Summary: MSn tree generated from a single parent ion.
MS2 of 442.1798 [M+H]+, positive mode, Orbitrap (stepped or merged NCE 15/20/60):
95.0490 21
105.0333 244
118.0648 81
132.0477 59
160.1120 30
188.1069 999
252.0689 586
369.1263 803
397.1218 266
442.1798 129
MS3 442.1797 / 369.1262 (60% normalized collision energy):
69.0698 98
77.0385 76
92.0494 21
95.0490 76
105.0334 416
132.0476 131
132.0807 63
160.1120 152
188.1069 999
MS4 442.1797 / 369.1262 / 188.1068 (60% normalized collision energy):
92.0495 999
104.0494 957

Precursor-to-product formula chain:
C23H28N3O4S+, minus C3H7NO gives C20H21N2O3S+
Formula	C23H27N3O4S
Smiles	CCNC(=O)C1Cc2ccccc2N1C(=O)c1ccc(S(=O)(=O)N2CCCCC2)cc1
